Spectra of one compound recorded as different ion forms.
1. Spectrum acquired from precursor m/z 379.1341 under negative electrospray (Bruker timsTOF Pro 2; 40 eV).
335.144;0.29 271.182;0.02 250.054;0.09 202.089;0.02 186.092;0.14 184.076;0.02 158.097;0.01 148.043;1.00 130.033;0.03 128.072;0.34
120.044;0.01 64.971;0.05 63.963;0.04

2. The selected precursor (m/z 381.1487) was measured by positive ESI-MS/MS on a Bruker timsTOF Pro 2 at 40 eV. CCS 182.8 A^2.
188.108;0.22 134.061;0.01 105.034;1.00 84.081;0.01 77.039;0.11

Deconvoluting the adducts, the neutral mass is 380.1414 from 379.1341 as [M-H]-; 380.1414 from 381.1487 as [M+H]+.
FORMULA: C18H24N2O5S
FRAGMENTS: from the [M-H]- precursor, 335.144 C17H23N2O3S-, 250.054 C12H12NO3S-, 186.092 C12H12NO-, 148.043 C5H10NO2S-, 128.072 C6H10NO2-
NAME: 1-[(1-benzoylpiperidin-3-yl)sulfonyl]piperidine-3-carboxylic acid
SMILES: O=C(O)C1CCCN(S(=O)(=O)C2CCCN(C(=O)c3ccccc3)C2)C1
